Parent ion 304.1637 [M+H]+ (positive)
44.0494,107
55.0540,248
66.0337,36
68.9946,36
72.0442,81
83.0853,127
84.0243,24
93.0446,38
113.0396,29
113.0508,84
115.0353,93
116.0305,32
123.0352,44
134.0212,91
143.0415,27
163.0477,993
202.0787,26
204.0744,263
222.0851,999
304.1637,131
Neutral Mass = 303.1558
Candidate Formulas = C11H21F4N3O2 (-1.9 ppm), C14H20F3N3O (+1.9 ppm), C12H25F3NO2P (-3.6 ppm); 11 CHNOPSFCl formulas within 5 ppm
Formula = C14H20F3N3O
Groups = amide; pyrazole; trifluoromethyl
Smiles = FC(F)(F)c1cc(C)n(CC(=O)N(C)C2CCCCC2)n1
Instrument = Orbitrap ID-X, MSn scans merged into one pseudo-MS2
Collision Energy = merged NCE 20/30/40/60
